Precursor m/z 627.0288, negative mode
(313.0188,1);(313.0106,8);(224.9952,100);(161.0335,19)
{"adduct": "[2M-H]-", "neutral_mass": "314.0184", "formula": "C9H9F3N2O5S", "smiles": "O=C(O)C(O)CNS(=O)(=O)c1cccnc1C(F)(F)F", "instrument": "Bruker timsTOF Pro 2", "collision_energy": "60 eV", "ccs": "210.5"}
